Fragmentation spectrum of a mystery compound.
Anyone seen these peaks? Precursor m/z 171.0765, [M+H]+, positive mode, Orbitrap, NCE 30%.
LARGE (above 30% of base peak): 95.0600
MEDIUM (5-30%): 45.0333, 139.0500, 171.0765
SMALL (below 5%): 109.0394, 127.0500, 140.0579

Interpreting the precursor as [M+H]+ gives M = 171.0765 - 1.0073, i.e. 170.0692 Da.
The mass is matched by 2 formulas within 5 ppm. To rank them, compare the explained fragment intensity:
C7H10N2O3 +0.5 ppm, 100%
C5H12F2N2S +1.8 ppm, 0%
Unlike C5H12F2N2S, C7H10N2O3 can explain m/z 45.0333, namely as C2H5O+.
The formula C7H10N2O3 best accounts for the observed fragments, at +0.5 ppm and RDBE 4.
Diagnostic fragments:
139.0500 C6H7N2O2+, loss of methanol (CH4O)
95.0600 C5H7N2+, loss of C2H4O3
45.0333 C2H5O+, loss of C5H6N2O2
Q: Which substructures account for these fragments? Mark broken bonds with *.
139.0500 *Cc1nn(C)cc1C(=O)O
95.0600 *Cc1nn(C)cc1*
Assigned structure COCc1nn(C)cc1C(=O)O; molecular formula C7H10N2O3.
